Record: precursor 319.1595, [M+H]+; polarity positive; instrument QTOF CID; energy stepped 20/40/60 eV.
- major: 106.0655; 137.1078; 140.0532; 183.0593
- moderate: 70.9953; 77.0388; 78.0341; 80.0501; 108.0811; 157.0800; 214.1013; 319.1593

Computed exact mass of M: 318.1514. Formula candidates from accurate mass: C12H25ClF2N2O3 (+0.1 ppm), C13H23FN4O2S (-1.1 ppm), C8H24ClFN8S (+1.6 ppm), C16H22N4OS (+2.5 ppm), C8H18F4N8O (-5.5 ppm); 33 CHNOPSFCl formulas within 10 ppm. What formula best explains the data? C16H22N4OS. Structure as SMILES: CC(C)c1nc(CNC(=O)N(C)C(C)c2cccnc2)cs1.
